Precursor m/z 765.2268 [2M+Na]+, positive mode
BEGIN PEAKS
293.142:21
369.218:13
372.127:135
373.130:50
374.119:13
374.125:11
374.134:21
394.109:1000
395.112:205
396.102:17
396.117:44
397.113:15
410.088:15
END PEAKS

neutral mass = 371.1191
formula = C20H21NO4S
precursor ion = C40H42N2NaO8S2+
fragments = 394.109 C20H21NNaO4S+
instrument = Bruker timsTOF Pro 2
collision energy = 60 eV
ccs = 267.7
